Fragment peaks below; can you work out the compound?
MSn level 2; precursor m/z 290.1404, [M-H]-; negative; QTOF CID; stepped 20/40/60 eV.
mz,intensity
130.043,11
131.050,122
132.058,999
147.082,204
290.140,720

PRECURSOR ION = C16H20NO4-
FRAGMENTS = 147.082 C10H11O-; 132.058 C9H8O-; 131.050 C9H7O-
FORMULA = C16H21NO4
GROUPS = carboxylic acid; lactam; methoxy; benzene ring
SMILES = CCCCN1C(=O)CC(C(=O)O)C1c1ccc(OC)cc1
